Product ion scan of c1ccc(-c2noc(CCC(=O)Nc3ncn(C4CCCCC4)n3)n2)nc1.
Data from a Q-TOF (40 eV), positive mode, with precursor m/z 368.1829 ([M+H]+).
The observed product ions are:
(202.0619, 92)
(174.0669, 418)
(167.1300, 34)
(167.0573, 30)
(156.0565, 61)
(139.0625, 59)
(131.0614, 24)
(121.0406, 52)
(120.0566, 1000)
(85.0521, 91)
(78.0351, 59)
CCS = 189.3
